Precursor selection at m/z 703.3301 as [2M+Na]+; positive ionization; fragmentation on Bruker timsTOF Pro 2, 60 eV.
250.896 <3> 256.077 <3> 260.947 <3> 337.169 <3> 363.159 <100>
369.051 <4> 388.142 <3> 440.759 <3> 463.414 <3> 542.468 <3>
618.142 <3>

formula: C19H21FN4O
fragments: 363.159 C19H21FN4NaO+
